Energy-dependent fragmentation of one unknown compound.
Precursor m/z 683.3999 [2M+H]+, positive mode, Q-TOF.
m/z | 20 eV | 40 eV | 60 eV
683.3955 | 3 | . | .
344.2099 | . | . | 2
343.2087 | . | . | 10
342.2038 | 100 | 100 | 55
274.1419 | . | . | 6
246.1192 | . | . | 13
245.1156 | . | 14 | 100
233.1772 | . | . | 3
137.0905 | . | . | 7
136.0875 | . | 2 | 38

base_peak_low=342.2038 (C17H24N7O+); base_peak_high=245.1156 (C11H13N6O+)
{"fragments": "342.2038 C17H24N7O+; 245.1156 C11H13N6O+; 136.0875 C7H10N3+", "formula": "C17H23N7O", "smiles": "CC1=CCCN(C(=O)Nc2cnn(Cc3nnc4n3CCCC4)c2)C1"}
